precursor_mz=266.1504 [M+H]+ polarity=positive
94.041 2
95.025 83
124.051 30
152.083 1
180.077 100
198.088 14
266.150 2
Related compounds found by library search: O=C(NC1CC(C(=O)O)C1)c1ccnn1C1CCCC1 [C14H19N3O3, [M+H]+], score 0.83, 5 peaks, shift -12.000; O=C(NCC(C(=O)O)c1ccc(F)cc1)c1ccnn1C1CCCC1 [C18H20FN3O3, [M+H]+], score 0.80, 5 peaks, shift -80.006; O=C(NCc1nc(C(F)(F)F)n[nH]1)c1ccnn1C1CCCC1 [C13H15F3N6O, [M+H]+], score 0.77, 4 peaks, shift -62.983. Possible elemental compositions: C13H19N3O3 (+1.8 ppm), C11H21F2N3S (+2.6 ppm), C8H20ClN7O (+5.0 ppm), C7H20N7O2P (+5.7 ppm), C13H19F4N (-8.4 ppm); 10 CHNOPSFCl formulas within 10 ppm. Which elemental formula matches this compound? C13H19N3O3. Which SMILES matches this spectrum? CC(CNC(=O)c1ccnn1C1CCCC1)C(=O)O. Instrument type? Bruker timsTOF Pro 2. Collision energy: 20/40/60 eV combined. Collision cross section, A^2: 164.0.
